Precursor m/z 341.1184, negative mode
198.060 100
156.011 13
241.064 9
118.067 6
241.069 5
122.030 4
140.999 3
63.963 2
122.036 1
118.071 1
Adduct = [M-H]-
Candidate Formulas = C21H20F2S (+0.9 ppm), C15H22N2O5S (+2.1 ppm), C8H20ClFN10S (-2.6 ppm), C21H15FN4 (-7.0 ppm), C14H25F2O3PS (+7.8 ppm); 75 CHNOPSFCl formulas within 10 ppm
Formula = C15H22N2O5S
Precursor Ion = C15H21N2O5S-
Fragments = 241.064 C10H13N2O3S-; 198.060 C9H12NO2S-; 156.011 C6H6NO2S-
Name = 2,2-dimethyl-3-({4-[(propan-2-yl)sulfamoyl]phenyl}formamido)propanoic acid
Smiles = CC(C)NS(=O)(=O)c1ccc(C(=O)NCC(C)(C)C(=O)O)cc1
Instrument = Bruker timsTOF Pro 2
Collision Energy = 40 eV
Ccs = 188.1
